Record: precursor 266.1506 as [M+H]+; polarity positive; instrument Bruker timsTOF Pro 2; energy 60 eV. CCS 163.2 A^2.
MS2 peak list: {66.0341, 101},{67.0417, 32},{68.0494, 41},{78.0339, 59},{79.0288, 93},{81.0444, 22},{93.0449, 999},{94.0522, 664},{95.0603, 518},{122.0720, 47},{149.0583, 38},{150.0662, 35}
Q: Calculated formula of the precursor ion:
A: C13H20N3O3+
Q: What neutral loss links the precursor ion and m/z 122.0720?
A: C7H12O3
Q: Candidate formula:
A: C13H19N3O3
Q: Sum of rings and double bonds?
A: 6
Q: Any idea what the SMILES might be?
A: n1c(C(=O)N(CC(=O)OC)C(C)CC)ccnc1C
